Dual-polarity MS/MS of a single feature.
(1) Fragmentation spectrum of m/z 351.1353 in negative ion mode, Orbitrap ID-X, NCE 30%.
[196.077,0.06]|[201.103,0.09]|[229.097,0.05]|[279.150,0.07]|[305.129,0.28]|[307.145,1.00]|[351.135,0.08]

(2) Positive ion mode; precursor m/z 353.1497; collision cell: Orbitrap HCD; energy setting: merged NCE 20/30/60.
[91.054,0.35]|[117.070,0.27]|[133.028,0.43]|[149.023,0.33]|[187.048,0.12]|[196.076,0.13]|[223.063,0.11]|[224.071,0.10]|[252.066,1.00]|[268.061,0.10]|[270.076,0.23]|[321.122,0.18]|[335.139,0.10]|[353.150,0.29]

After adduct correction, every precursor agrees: 352.1426 from 351.1353 as [M-H]-; 352.1424 from 353.1497 as [M+H]+.
- Formula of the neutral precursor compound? C20H20N2O4
- MS2 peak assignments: from the [M+H]+ precursor, 270.076 C15H12NO4+, 252.066 C15H10NO3+, 149.023 C8H5O3+, 133.028 C8H5O2+, 91.054 C7H7+
- Annotation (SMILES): O=C(O)c1cccc(C(=O)Nc2cccc(C(=O)N3CCCCC3)c2)c1
